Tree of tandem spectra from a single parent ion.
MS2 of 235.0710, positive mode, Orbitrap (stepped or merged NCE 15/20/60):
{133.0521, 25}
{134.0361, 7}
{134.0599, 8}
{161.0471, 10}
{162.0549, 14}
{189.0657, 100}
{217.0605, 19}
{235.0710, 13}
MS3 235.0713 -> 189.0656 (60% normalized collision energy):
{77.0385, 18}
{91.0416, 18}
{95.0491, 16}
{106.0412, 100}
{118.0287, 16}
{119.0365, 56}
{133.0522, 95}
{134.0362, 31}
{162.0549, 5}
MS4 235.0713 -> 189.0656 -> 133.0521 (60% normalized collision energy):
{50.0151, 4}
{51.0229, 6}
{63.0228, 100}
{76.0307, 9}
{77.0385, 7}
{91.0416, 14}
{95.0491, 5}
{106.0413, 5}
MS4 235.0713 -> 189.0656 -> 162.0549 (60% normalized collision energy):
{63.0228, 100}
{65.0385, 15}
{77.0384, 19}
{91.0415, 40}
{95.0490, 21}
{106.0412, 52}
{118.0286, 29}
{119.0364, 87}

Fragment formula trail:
C11H11N2O4+ -(CH2O2)-> C10H9N2O2+ -(CHN)-> C9H8NO2+
{"adduct": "[M+H]+", "formula": "C11H10N2O4", "smiles": "COc1ccc2cnn(CC(=O)O)c(=O)c2c1"}
